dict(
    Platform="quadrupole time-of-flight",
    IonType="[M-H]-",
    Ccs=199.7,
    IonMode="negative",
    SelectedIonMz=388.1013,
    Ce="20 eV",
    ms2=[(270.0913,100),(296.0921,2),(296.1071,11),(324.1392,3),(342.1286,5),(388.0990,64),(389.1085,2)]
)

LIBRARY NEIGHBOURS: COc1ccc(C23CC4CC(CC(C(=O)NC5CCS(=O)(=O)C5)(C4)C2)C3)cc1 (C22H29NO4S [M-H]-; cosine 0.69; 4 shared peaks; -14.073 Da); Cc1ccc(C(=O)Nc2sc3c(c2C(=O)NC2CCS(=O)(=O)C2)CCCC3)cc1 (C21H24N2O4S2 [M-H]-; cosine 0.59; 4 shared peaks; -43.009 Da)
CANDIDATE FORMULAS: C15H20F5NO3S (+0.4 ppm), C15H23N3O5S2 (+1.7 ppm), C18H26Cl2NO2P (+1.9 ppm), C11H25FN5O3PS2 (-8.9 ppm), C17H25FNO2PS2 (+9.6 ppm); 141 CHNOPSFCl formulas within 10 ppm
FORMULA: C15H23N3O5S2
RDBE: 6
GROUPS: amide; sulfone; tertiary amine; sulfonamide; benzene ring
SMILES: Cc1ccc(NC(=O)CN2CCS(=O)(=O)CC2)cc1S(=O)(=O)N(C)C
